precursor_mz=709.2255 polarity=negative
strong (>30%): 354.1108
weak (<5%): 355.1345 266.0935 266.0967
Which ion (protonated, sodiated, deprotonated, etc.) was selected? [2M-H]-. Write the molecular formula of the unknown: C18H17N3O5. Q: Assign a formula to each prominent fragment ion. 354.1108 C18H16N3O5-. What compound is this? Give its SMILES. O=C(Nc1cccc(C(=O)N2CCOC(C(=O)O)C2)c1)c1cccnc1. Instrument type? Bruker timsTOF Pro 2. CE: 40 eV. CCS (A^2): 250.4.
